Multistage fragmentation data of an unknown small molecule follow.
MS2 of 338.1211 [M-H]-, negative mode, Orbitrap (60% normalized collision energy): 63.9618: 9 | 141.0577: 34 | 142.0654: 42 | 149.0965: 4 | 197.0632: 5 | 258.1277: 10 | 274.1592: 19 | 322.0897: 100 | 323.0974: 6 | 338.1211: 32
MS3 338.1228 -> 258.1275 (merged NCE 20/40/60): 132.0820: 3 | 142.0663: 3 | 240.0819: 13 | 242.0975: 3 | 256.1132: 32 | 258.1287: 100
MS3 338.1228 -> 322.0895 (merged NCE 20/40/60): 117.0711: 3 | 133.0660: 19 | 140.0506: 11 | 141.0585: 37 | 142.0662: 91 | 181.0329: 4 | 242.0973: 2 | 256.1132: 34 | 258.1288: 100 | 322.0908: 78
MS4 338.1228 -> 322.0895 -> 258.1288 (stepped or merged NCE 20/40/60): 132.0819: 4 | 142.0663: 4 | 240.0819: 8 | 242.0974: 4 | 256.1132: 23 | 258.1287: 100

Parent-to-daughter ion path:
C20H20NO2S- -(CH4)-> C19H16NO2S-
Q: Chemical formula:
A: C20H21NO2S
Q: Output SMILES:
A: CC(C)(C)c1ccc(S(=O)(=O)Nc2ccc3ccccc3c2)cc1
Q: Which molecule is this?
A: 4-tert-butyl-N-(2-naphthyl)benzenesulfonamide
